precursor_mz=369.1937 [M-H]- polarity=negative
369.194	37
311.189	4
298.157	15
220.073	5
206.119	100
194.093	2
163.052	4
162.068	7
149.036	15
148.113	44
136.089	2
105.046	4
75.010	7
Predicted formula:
C20H26N4O3
Give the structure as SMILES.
c1(CC)ccc(CC)c(NC(=O)C2OCC(=O)N(C)C2c2cnn(C)c2)c1
Which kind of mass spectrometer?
Bruker timsTOF Pro 2
CE:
stepped 20/40/60 eV
Collision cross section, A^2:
196.2
